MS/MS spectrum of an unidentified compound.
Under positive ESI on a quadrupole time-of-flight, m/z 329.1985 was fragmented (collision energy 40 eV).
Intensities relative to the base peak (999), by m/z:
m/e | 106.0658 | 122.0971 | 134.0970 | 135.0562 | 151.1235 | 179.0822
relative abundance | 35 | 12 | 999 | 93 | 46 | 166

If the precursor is [M+H]+, then M = 329.1985 - 1.0073 = 328.1912 Da.
Elemental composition C18H24N4O2 (+4.0 ppm, RDBE 9), picked from 27 formulas within 10 ppm.
Product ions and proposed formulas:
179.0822 C9H11N2O2+, loss of C9H14N2
151.1235 C9H15N2+, loss of C9H10N2O2
135.0562 C7H7N2O+, loss of C11H18N2O
134.0970 C9H12N+, loss of C9H13N3O2
106.0658 C7H8N+, loss of C11H17N3O2
Here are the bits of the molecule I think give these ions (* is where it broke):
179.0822 *C(=O)c1n[nH]c2c1CC(C)OC2C
151.1235 *NCCc1ncc(C)cc1C
134.0970 *CCc1ncc(C)cc1C
106.0658 *c1ncc(C)cc1C
The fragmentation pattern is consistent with Cc1cnc(CCNC(=O)c2n[nH]c3c2CC(C)OC3C)c(C)c1, formula C18H24N4O2.
